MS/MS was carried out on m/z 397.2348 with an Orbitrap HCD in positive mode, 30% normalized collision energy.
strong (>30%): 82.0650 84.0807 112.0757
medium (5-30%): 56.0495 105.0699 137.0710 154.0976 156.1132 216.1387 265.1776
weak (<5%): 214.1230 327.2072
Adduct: [M+H]+
Candidate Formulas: C13H30ClFN10O (-0.3 ppm), C21H28N6O2 (+0.4 ppm), C16H31F3N6S (-2.0 ppm); 29 CHNOPSFCl formulas within 5 ppm
Formula: C21H28N6O2
Fragments: 112.0757 C6H10NO+; 84.0807 C5H10N+; 82.0650 C5H8N+
Groups: amide; benzene ring; piperidine
Smiles: O=C(NC1CCN(C(=O)CCc2ccccc2)CC1)C1CCc2nnnn2CC1
